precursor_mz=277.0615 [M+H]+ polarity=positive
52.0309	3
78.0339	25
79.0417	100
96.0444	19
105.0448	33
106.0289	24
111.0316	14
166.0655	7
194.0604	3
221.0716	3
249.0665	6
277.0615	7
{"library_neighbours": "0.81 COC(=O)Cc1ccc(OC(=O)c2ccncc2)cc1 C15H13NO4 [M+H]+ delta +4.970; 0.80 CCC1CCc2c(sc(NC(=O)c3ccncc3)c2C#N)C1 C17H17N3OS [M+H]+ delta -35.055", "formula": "C16H8N2O3", "fragments": "249.0665 C15H9N2O2+, 221.0716 C14H9N2O+, 79.0417 C5H5N+, 78.0339 C5H4N+", "name": "SJB3-019A", "smiles": "O=C1c2ccccc2C(=O)c2oc(-c3cccnc3)nc21", "instrument": "Orbitrap ID-X", "collision_energy": "NCE 60"}
